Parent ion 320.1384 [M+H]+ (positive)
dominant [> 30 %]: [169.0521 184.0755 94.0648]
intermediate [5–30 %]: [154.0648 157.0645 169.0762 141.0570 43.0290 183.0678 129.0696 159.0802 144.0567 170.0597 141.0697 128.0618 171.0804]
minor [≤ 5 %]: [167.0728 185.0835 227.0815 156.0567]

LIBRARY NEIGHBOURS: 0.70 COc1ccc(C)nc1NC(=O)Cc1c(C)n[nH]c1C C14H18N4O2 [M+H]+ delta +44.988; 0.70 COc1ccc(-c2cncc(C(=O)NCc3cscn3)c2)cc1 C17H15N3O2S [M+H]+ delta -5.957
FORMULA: C19H17N3O2
GROUPS: methoxy, urea, benzene ring
SMILES: COc1ccc2ccccc2c1C=NNC(=O)Nc1ccccc1
INSTRUMENT: Orbitrap ID-X
COLLISION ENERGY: NCE 60
